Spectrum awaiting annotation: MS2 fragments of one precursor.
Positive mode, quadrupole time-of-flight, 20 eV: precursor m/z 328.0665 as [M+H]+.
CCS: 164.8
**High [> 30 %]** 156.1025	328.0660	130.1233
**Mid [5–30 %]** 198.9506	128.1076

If [M+H]+ is correct, the neutral compound is 328.0665 - 1.0073 = 327.0592 Da.
The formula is C13H18BrN3O2 (+3.0 ppm, RDBE 6).
Candidate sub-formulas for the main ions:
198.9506 C6H4BrN2O+, loss of C7H15NO
156.1025 C8H14NO2+, loss of C5H5BrN2
130.1233 C7H16NO+, loss of C6H3BrN2O
128.1076 C7H14NO+, loss of C6H5BrN2O
Q: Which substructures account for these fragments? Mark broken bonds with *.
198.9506 *C(=O)Nc1ccncc1Br
156.1025 *C(=O)N(CC)CC1CCCO1
130.1233 *N(CC)CC1CCCO1
128.1076 *N(CC)CC1CCCO1
It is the C13H18BrN3O2 compound drawn as CCN(CC1CCCO1)C(=O)Nc1ccncc1Br.
